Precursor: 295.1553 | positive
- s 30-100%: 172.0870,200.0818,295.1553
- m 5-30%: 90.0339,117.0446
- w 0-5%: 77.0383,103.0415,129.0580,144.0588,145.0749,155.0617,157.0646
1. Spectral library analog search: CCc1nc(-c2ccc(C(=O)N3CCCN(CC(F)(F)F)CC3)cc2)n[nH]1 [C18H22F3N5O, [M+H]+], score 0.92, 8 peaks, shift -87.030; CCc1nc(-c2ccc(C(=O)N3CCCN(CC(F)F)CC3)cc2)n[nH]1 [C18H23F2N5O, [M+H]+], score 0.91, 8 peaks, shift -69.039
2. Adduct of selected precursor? [M+H-H2O]+
3. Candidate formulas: C17H20N4O2 (-0.1 ppm), C10H20N10S (-2.3 ppm), C12H21ClN8 (+2.6 ppm), C14H21FN4O3 (-3.8 ppm), C16H25ClN2O2 (-6.0 ppm); 31 CHNOPSFCl formulas within 10 ppm
4. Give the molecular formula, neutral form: C17H20N4O2
5. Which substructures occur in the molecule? amide, alcohol, benzene ring, pyrrolidine
6. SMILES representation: C1N(C(=O)c2ccc(-c3n[nH]c(CC)n3)cc2)CC(O)C12CC2
7. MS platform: Bruker timsTOF Pro 2
8. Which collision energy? 20/40/60 eV combined
9. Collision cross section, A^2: 176.4
